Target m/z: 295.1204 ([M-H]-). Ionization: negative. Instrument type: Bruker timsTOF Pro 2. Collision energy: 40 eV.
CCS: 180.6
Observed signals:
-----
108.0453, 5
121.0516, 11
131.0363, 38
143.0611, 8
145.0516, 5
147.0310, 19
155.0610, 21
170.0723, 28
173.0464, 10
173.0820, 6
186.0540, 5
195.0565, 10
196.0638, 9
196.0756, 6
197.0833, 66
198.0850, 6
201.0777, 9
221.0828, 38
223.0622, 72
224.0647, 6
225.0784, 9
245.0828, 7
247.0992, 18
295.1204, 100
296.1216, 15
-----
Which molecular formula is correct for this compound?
C16H16N4O2
Moieties:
amide, nitrile, benzene ring, pyrazole
Translate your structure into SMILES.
Cc1c(C#N)nn(-c2ccccc2)c1NC(=O)C1CCCO1
